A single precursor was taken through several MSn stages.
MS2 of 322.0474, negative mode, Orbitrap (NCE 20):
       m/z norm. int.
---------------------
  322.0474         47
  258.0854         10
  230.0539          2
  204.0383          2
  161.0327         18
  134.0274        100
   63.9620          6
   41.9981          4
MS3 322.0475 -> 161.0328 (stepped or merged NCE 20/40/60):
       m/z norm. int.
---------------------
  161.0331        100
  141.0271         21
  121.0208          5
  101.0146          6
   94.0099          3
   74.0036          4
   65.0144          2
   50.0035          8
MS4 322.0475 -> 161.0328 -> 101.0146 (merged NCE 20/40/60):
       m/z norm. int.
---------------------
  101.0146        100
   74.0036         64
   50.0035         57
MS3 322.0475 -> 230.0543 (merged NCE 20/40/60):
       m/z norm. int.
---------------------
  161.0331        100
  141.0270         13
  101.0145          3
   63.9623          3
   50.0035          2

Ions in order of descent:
C11H11F3N3O3S- -(C5H7NO3S)-> C6H4F3N2- -(F3H3)-> C6HN2-
C11H11F3N3O3S- -(C2H4O2S)-> C9H7F3N3O-
- Adduct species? [M-H]-
- Elemental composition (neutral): C11H12F3N3O3S
- Canonical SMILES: O=C(Nc1ccc(C(F)(F)F)nc1)N1CCS(=O)(=O)CC1
